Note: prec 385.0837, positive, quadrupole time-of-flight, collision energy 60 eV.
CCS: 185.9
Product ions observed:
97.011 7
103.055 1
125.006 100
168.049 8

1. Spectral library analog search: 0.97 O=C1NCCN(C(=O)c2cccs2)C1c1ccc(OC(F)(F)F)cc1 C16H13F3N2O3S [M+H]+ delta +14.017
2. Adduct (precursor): [M+H]+
3. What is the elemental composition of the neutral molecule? C17H15F3N2O3S
4. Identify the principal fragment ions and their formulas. 125.006 C6H5OS+
5. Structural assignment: c1cc(C(=O)N2CCNC(=O)C2c2ccc(OC(F)(F)F)cc2)sc1C
